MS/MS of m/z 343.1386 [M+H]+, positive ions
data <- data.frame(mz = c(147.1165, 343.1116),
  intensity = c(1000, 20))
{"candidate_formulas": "C10H20F6N4S (+0.1 ppm), C18H19FN4S (-0.4 ppm), C8H17F3N10S (+0.8 ppm), C14H22ClF3N2O2 (-2.5 ppm), C15H26ClF2O2P (-4.0 ppm); 36 CHNOPSFCl formulas within 5 ppm", "formula": "C18H19FN4S", "precursor_ion": "C18H20FN4S+", "groups": "thioether; benzene ring; aryl fluoride", "smiles": "CC(C)(C)c1ccc(CSc2nnnn2-c2ccccc2F)cc1", "instrument": "Orbitrap ID-X", "collision_energy": "NCE 20%"}
